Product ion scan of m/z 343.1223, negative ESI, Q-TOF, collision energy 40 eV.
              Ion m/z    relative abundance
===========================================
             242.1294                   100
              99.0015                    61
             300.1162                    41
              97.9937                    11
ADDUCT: [M-H]-
FORMULA: C17H20N4O2S
FRAGMENTS: 300.1162 C16H18N3OS-, 242.1294 C14H16N3O-, 99.0015 C3H3N2S-, 97.9937 C3H2N2S-
SMILES: NC(=O)C(c1ccccc1)N1CCC(C(=O)Nc2nccs2)CC1
